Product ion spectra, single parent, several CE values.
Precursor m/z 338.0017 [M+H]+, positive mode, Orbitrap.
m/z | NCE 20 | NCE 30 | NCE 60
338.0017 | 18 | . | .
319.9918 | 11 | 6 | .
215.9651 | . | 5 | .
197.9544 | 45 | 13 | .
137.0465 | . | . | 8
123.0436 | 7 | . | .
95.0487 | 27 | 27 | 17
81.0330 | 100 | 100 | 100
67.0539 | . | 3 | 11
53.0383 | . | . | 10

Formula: C14H12BrNO4
Smiles: c1coc(CCC(=O)Nc2cc(Br)cc(C(=O)O)c2)c1
